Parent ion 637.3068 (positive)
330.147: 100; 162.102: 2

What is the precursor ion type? [2M+Na]+. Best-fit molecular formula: C17H22FNO3. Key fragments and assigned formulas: 330.147 C17H22FNNaO3+. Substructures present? carboxylic acid, amide, benzene ring, piperidine, aryl fluoride. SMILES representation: O=C(O)CCC1CCCCN1C(=O)CCc1ccc(F)cc1. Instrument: Bruker timsTOF Pro 2. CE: 60 eV. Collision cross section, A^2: 234.1.
